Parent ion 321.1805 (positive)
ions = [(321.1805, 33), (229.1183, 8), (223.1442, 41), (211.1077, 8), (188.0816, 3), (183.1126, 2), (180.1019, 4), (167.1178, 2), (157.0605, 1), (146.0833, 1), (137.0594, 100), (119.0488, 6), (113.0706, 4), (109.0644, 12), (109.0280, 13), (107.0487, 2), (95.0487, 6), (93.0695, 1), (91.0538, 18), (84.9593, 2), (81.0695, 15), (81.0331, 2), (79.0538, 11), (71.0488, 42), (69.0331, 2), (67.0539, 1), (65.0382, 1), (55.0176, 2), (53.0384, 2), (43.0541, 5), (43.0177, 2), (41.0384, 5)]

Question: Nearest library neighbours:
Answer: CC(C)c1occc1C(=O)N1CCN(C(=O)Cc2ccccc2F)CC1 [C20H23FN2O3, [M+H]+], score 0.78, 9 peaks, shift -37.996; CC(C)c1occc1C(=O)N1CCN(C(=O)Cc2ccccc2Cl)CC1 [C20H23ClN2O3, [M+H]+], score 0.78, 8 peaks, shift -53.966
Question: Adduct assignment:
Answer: [M+H]+
Question: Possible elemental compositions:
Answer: C17H24N2O4 (-1.2 ppm), C12H25ClN6O2 (+1.5 ppm), C18H25FN2S (+3.0 ppm), C10H24N8O2S (-3.3 ppm), C8H23F3N8S (+4.3 ppm); 14 CHNOPSFCl formulas within 5 ppm
Question: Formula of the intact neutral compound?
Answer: C17H24N2O4
Question: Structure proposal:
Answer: CC(C)c1ccoc1C(=O)N1CCN(C(=O)C2CCCO2)CC1
Question: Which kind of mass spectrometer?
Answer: Orbitrap ID-X
Question: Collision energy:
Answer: stepped or merged NCE 20/30/60
